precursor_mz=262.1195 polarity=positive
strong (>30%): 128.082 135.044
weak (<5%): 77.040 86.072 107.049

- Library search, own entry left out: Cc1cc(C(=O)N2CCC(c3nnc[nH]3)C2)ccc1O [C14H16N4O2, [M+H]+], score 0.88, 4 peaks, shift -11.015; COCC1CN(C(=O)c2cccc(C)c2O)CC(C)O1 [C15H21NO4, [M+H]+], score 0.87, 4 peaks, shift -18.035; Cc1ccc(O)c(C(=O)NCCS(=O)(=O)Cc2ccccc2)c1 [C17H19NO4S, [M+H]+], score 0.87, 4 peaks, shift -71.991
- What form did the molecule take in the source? [M+H]+
- What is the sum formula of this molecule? C13H15N3O3
- Interpreted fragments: 135.044 C8H7O2+, 128.082 C5H10N3O+
- Seeing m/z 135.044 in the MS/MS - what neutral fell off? C5H9N3O
- SMILES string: Cc1ccc(O)c(C(=O)N(C)Cc2noc(C)n2)c1
- Which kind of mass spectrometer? Bruker timsTOF Pro 2
- Which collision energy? 20 eV
